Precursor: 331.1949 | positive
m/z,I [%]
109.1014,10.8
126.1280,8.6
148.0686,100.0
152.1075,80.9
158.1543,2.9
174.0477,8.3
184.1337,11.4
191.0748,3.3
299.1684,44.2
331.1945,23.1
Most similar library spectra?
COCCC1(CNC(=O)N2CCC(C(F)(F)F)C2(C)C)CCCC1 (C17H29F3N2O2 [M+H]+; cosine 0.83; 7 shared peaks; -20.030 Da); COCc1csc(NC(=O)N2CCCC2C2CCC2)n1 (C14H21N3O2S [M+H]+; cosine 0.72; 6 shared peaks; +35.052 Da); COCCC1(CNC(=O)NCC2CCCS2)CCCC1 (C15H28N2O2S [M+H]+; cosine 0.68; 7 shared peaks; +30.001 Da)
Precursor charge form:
[M+H]+
State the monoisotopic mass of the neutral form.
330.1867
Formula:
C15H24F2N4O2
Observed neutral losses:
CH4O (methanol) to 299.1684
Annotated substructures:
methoxy; urea; pyrazole
Candidate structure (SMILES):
COCCC1(CNC(=O)Nc2cnn(CC(F)F)c2)CCCC1
Instrument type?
Bruker timsTOF Pro 2
CE:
20 eV
CCS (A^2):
175.2
